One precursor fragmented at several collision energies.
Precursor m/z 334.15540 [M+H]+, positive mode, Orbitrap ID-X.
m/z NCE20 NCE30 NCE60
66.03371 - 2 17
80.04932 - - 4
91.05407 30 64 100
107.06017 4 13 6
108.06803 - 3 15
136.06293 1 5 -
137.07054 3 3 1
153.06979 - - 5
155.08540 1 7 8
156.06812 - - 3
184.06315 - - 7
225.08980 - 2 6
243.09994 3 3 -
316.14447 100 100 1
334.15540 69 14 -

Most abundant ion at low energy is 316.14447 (C20H18N3O+); at high energy it is 91.05407 (C7H7+).
- What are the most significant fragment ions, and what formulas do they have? 316.14447 C20H18N3O+, 108.06803 C6H8N2+, 107.06017 C6H7N2+, 91.05407 C7H7+
- Provide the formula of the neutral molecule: C20H19N3O2
- Report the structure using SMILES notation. Cc1ncnc(C(=O)Nc2ccc(OCc3ccccc3)cc2)c1C
